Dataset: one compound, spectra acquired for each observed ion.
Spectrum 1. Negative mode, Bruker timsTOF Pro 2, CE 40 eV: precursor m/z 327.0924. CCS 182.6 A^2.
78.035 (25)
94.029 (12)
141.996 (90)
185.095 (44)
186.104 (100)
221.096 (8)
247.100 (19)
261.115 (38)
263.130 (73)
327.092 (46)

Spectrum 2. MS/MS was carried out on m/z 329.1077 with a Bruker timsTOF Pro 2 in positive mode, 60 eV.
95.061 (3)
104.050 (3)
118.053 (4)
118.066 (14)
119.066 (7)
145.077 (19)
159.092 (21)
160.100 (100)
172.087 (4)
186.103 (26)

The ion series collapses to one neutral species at 328.0997 from 327.0924 as [M-H]-, 328.1004 from 329.1077 as [M+H]+.
What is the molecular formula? C16H16N4O2S
Annotated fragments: from the [M+H]+ precursor, 186.103 C11H12N3+, 172.087 C10H10N3+, 159.092 C10H11N2+, 95.061 C5H7N2+
Enter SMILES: Cc1nc(-c2cccc(NS(=O)(=O)c3cccnc3)c2)[nH]c1C
